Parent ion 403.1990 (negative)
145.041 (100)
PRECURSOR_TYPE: [M+HCOO]-
Which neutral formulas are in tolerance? C19H26N4O3 (+0.9 ppm), C16H30ClF3N2O (+2.6 ppm), C11H30N6O5S (+2.7 ppm), C14H32F2N4S2 (-8.0 ppm), C14H24F2N8O (-9.3 ppm); 45 CHNOPSFCl formulas within 10 ppm
Which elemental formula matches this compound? C19H26N4O3
Suggested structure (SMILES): CCN(CC(=O)NC(C)(C)C)C(=O)CCn1ncc(=O)c2ccccc21
Chemical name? N-[(tert-butylcarbamoyl)methyl]-N-ethyl-3-(4-oxo-1,4-dihydrocinnolin-1-yl)propanamide
MS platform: Bruker timsTOF Pro 2
Energy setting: 60 eV
Collision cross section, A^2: 196.2
